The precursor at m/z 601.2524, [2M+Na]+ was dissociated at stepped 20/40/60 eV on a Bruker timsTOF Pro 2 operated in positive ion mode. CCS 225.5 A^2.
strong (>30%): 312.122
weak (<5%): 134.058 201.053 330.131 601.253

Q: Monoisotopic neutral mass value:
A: 289.1314
Q: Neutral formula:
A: C16H19NO4
Q: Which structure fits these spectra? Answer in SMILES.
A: O=C(O)CC1CCCN1C(=O)Cc1ccc2c(c1)CCO2
